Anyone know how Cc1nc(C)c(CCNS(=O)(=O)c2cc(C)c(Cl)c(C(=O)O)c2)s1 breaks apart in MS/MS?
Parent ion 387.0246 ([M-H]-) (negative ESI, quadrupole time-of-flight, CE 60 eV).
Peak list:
{"mzs": [203.9894, 125.0172, 111.0149, 140.0273, 188.9771, 168.0116, 110.0062, 153.0010, 79.9804, 89.0404, 85.0112, 77.9650, 109.0125, 141.0119, 126.0401, 174.0534, 157.0912, 110.0101, 90.0488, 79.9774], "intensities": [100, 45, 45, 37, 24, 21, 15, 13, 9, 9, 8, 8, 6, 5, 5, 4, 3, 2, 2, 2]}
